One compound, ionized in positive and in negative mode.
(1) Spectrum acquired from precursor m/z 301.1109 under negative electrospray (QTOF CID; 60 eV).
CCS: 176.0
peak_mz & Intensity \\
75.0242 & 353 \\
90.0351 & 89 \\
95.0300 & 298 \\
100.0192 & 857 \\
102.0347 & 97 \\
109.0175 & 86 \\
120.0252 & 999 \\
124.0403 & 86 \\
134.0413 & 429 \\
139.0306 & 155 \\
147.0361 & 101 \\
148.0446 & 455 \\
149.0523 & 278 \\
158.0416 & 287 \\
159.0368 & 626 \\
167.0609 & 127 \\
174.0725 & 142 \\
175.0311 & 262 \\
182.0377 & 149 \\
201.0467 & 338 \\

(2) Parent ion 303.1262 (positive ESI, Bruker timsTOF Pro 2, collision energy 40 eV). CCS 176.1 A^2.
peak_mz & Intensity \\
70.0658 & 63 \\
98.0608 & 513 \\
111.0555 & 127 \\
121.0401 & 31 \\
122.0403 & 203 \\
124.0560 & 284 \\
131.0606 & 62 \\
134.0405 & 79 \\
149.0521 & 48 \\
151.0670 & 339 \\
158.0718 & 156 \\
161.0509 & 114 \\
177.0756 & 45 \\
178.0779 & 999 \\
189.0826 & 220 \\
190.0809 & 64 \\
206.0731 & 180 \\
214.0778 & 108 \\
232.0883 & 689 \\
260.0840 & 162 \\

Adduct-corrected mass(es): 302.1182 from 301.1109 as [M-H]-; 302.1189 from 303.1262 as [M+H]+.
{"formula": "C15H15FN4O2", "fragments": "from the [M-H]- precursor, 201.0467 C11H6FN2O-, 159.0368 C9H4FN2-, 139.0306 C9H3N2-, 95.0300 C6H4F-, 75.0242 C6H3-", "smiles": "CN1CC(C(=O)Nc2cnn(-c3ccccc3F)c2)CC1=O"}
